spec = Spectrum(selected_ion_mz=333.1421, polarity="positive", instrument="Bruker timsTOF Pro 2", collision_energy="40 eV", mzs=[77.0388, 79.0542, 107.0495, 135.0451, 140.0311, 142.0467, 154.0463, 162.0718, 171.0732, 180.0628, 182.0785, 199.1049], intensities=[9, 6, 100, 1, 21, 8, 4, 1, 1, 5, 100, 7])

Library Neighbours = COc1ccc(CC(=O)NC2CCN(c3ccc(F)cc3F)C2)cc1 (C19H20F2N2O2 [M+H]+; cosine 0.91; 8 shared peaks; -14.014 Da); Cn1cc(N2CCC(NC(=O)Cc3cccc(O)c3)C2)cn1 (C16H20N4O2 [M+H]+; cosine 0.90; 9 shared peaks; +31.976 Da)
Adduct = [M+H]+
Formula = C18H18F2N2O2
Rdbe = 10
Smiles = c1ccc(O)c(CC(=O)NC2CCN(c3ccc(F)cc3F)C2)c1
Name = N-[1-(2,4-difluorophenyl)pyrrolidin-3-yl]-2-(2-hydroxyphenyl)acetamide
